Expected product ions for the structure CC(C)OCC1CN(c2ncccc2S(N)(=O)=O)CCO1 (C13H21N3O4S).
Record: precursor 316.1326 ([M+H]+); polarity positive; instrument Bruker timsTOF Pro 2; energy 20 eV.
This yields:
abundant [over 30%]: 316.133; 274.086; 257.060; 256.076 | less abundant [5 to 30%]: 239.049; 230.060; 213.033; 201.034; 200.049 | low abundance [up to 5%]: 276.084; 259.059; 183.023
Ion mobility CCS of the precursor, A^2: 162.9
